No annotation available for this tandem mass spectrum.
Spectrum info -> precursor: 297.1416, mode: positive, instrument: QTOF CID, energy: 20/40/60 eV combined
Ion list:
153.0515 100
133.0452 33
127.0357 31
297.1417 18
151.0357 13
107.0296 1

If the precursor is [M+H]+, then M = 297.1416 - 1.0073 = 296.1343 Da.
26 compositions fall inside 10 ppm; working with C15H18F2N2O2 (+2.3 ppm; RDBE 7).
Fragment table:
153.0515 C9H7F2+, loss of C6H12N2O2
151.0357 C9H5F2+, loss of C6H14N2O2
133.0452 C9H6F+, loss of C6H13FN2O2
Which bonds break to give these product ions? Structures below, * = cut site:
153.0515 *CC=Cc1ccc(F)cc1F
151.0357 *CC=Cc1ccc(F)cc1F
The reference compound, NC(=O)C1(O)CCCN(CC=Cc2ccc(F)cc2F)C1, has the formula C15H18F2N2O2.
